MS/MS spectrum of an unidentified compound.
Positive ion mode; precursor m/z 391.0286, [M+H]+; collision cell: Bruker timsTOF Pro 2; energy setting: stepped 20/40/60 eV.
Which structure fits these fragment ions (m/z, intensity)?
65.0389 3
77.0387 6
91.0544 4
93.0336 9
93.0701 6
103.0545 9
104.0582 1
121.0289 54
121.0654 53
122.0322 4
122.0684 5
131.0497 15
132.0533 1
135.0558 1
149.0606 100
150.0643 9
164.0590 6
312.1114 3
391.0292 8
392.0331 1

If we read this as [M+H]+, the neutral should be 391.0286 - 1.0073 = 390.0213 Da.
Elemental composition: C17H15BrN2O4, -0.5 ppm, RDBE 11.
Fragment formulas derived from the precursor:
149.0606 C9H9O2+, loss of C8H7BrN2O2
131.0497 C9H7O+, loss of C8H9BrN2O3
121.0654 C8H9O+, loss of C9H7BrN2O3
121.0289 C7H5O2+, loss of C10H11BrN2O2
93.0336 C6H5O+, loss of C11H11BrN2O3
Name: N-(6-bromo-3-oxo-3,4-dihydro-2H-1,4-benzoxazin-7-yl)-2-ethoxybenzamide; Formula: C17H15BrN2O4; SMILES: c1ccc(OCC)c(C(=O)Nc2cc3c(cc2Br)NC(=O)CO3)c1
